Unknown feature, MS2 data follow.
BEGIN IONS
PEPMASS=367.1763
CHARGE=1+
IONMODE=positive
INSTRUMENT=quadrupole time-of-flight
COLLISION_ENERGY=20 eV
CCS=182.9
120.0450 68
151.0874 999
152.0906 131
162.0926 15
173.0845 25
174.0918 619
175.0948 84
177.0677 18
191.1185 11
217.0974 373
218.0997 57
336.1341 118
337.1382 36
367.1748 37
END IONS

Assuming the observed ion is [M+H]+, M is 367.1763 - 1.0073 = 366.1690 Da.
Only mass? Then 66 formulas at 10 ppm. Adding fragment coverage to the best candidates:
C20H22N4O3 -0.5 ppm, 98%
C10H20F2N10O3 +0.6 ppm, 100%
C14H23N8O2P +2.4 ppm, 100%
Result: C20H22N4O3 (-0.5 ppm, RDBE 12). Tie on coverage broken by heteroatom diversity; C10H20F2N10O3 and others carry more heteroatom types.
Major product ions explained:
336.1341 C19H18N3O3+, loss of methylamine (CH5N)
217.0974 C12H13N2O2+, loss of C8H10N2O
174.0918 C11H12NO+, loss of C9H11N3O2
151.0874 C8H11N2O+, loss of C12H12N2O2
120.0450 C7H6NO+, loss of C13H17N3O2
Product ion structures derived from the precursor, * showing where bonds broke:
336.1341 *C(=O)c1ccc(NC(=O)NCCc2c[nH]c3ccc(OC)cc23)cc1
217.0974 *C(=O)NCCc1c[nH]c2ccc(OC)cc12
174.0918 *CCc1c[nH]c2ccc(OC)cc12
151.0874 *Nc1ccc(C(=O)NC)cc1
Structure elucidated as CNC(=O)c1ccc(NC(=O)NCCc2c[nH]c3ccc(OC)cc23)cc1; its formula is C20H22N4O3.
